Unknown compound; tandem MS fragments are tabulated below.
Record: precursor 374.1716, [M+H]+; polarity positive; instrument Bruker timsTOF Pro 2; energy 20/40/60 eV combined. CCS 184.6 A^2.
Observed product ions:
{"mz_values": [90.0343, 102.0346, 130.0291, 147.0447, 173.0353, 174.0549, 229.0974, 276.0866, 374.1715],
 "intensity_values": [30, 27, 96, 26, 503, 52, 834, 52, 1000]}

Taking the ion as [M+H]+, the neutral mass is 374.1716 - 1.0073 = 373.1643 Da.
10 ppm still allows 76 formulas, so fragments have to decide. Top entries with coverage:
C19H23N3O5 +1.5 ppm, 100%
C20H19N7O -2.1 ppm, 100%
C17H20FN7O2 -5.2 ppm, 97%
Candidates C19H23N3O5 and C20H19N7O explain the spectrum equally; C19H23N3O5 is correct (+1.5 ppm, RDBE 10).
Taking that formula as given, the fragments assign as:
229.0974 C13H13N2O2+, loss of C6H11NO3
174.0549 C10H8NO2+, loss of C9H16N2O3
173.0353 C9H5N2O2+, loss of C10H19NO3
130.0291 C8H4NO+, loss of C11H20N2O4
90.0343 C6H4N+, loss of C13H20N2O5
Cleaved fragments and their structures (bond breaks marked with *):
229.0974 *C(=O)c1ccccc1-c1nc(C(C)(C)C)no1
173.0353 *C(=O)c1ccccc1-c1nc(*)no1
We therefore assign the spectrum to CC(C)(C)c1noc(-c2ccccc2C(=O)N2CCOC(CC(=O)O)C2)n1, a compound of formula C19H23N3O5.
